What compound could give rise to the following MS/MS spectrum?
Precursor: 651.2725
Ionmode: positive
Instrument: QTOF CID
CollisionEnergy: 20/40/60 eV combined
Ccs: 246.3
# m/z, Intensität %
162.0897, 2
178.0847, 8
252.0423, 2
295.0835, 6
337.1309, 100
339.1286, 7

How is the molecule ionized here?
[2M+Na]+
Formula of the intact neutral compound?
C13H22N4O3S
Tentative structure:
CC(C)n1cnnc1S(=O)(=O)C(C)C(=O)N1CCCCC1
